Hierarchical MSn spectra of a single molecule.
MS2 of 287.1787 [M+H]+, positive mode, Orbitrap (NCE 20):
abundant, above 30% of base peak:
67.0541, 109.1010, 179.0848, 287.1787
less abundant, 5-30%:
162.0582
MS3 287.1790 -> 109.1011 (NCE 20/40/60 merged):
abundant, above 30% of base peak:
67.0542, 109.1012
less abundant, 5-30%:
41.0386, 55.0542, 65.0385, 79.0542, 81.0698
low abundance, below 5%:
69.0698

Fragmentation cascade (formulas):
C14H27N2O2S+ -(C6H14N2O2S)-> C8H13+
- What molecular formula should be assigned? C14H26N2O2S
- Suggested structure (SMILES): CS(=O)(=O)N1CCCC(NC2CCC23CCCC3)C1
